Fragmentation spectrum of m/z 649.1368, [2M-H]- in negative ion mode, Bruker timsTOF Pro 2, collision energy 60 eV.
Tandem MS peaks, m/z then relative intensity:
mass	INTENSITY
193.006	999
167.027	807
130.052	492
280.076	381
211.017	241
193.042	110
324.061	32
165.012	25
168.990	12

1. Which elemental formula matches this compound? C15H16ClNO5
2. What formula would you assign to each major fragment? 193.006 C10H6ClO2-; 167.027 C9H8ClO-; 130.052 C5H8NO3-
3. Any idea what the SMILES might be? c1c(Cl)ccc2c1CC(C(=O)N1CCOCC1C(=O)O)CO2
